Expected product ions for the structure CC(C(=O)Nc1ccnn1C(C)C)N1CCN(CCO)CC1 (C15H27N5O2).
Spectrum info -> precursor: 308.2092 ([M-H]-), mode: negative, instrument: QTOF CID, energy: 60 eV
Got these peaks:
82.041/100 (C3H4N3-)
108.020/45 (C4H2N3O-)
108.057/11 (C5H6N3-)
136.054/4 (C6H6N3O-)
164.084/3 (C8H10N3O-)
178.098/4 (C9H12N3O-)
